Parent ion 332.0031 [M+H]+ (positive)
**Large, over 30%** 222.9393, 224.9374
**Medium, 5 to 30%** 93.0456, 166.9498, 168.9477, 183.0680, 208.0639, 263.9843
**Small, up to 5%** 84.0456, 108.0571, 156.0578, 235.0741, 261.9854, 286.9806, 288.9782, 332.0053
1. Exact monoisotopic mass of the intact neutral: 330.9956
2. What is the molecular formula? C14H10BrN3O2
3. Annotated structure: c1c(C(=O)NCc2cncnc2)oc2ccc(Br)cc12
4. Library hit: 5-bromo-N-[(pyrimidin-5-yl)methyl]-1-benzofuran-2-carboxamide
5. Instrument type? Bruker timsTOF Pro 2
6. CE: 40 eV
7. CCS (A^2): 177.3
